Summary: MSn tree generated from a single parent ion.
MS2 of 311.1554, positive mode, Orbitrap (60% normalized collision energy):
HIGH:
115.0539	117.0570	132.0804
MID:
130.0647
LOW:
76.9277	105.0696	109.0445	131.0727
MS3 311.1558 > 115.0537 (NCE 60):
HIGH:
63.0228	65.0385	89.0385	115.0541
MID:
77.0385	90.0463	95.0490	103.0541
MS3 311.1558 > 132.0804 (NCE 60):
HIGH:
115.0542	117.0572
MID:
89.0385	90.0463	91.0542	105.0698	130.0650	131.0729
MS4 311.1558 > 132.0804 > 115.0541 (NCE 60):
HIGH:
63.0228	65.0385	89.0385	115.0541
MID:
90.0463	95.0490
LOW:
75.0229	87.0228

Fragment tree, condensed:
C19H20FN2O+ -(C10H13FN2O)-> C9H7+
C19H20FN2O+ -(C10H10FNO)-> C9H10N+ -(H3N)-> C9H7+
ADDUCT: [M+H-H2O]+
FORMULA: C19H21FN2O2
SMILES: CC(Cc1ccccc1F)NC(=O)NC1Cc2ccccc2C1O
NAME: rac-1-[1-(2-fluorophenyl)propan-2-yl]-3-[(1R,2R)-1-hydroxy-2,3-dihydro-1H-inden-2-yl]urea
